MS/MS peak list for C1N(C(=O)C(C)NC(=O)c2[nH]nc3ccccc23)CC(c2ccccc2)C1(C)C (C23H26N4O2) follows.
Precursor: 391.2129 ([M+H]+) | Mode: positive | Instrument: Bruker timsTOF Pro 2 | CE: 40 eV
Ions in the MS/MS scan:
STRONG (>30%) at m/z 145.040 176.144.
MEDIUM (5-30%) at m/z 188.083 202.160.
WEAK (<5%) at m/z 117.070.
CCS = 203.1
